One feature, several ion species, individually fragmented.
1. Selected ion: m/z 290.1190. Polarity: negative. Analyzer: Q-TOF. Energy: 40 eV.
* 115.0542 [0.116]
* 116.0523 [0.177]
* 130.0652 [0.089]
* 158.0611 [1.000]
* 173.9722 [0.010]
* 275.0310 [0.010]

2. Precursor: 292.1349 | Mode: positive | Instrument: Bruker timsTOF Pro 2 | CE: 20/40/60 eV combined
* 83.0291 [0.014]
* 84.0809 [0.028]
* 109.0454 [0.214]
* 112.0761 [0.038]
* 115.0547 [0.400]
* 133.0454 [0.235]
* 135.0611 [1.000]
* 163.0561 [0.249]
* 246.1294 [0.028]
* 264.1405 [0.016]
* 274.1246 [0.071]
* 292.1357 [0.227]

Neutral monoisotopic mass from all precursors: 291.1263 from 290.1190 as [M-H]-; 291.1276 from 292.1349 as [M+H]+.
{"formula": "C16H18FNO3", "fragments": "from the [M+H]+ precursor, 163.0561 C10H8FO+; 135.0611 C9H8F+; 133.0454 C9H6F+; 115.0547 C9H7+; 109.0454 C7H6F+", "name": "1-[1-(2-fluorophenyl)cyclopropanecarbonyl]piperidine-3-carboxylic acid", "smiles": "O=C(O)C1CCCN(C(=O)C2(c3ccccc3F)CC2)C1"}
